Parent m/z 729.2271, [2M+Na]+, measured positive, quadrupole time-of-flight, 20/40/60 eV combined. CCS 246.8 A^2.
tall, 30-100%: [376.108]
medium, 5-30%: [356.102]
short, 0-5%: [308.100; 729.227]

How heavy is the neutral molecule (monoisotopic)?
353.1187
What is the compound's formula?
C16H17F2N3O4
From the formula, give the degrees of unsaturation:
9
